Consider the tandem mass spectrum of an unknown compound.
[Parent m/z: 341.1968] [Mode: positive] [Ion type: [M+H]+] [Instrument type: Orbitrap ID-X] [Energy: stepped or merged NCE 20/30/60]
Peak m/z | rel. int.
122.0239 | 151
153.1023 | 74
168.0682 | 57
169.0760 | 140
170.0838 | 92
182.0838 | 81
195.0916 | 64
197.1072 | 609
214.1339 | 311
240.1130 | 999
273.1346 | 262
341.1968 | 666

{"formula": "C19H24N4O2", "smiles": "O=C(NCC1CCCO1)N1CCC(c2ccc3cccnc3n2)CC1", "name": "4-(1,8-naphthyridin-2-yl)-N-[(oxolan-2-yl)methyl]piperidine-1-carboxamide"}
